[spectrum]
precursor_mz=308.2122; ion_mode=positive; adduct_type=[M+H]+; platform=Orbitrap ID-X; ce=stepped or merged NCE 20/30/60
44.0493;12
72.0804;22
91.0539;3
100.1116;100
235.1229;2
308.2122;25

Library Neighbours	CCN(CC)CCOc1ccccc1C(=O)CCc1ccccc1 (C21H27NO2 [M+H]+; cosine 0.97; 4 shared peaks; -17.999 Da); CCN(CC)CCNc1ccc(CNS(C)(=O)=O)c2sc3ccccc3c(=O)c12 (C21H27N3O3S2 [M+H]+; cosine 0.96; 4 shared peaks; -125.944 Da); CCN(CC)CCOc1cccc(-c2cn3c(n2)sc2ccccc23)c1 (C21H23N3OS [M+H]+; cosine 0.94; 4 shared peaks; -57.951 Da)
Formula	C20H25N3
Groups	tertiary amine; benzene ring; imidazole
Smiles	CCN(CC)CCn1c(Cc2ccccc2)nc2ccccc21
Name	RL4C6UA9R2
